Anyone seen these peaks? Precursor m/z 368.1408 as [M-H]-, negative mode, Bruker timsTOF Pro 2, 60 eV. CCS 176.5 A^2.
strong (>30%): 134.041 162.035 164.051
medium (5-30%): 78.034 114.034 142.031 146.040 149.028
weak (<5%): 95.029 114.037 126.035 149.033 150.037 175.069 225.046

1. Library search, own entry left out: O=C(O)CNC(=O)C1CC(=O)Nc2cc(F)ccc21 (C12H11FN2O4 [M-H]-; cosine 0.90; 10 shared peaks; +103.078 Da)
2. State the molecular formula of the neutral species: C20H20FN3O3
3. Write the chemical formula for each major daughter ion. 164.051 C9H7FNO-; 146.040 C9H5FN-; 134.041 C8H5FN-
4. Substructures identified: amide, lactam, benzene ring, pyridine, aryl fluoride
5. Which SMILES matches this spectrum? CN(C(=O)C1CC(=O)Nc2cc(F)ccc21)C1CCOC1c1cccnc1
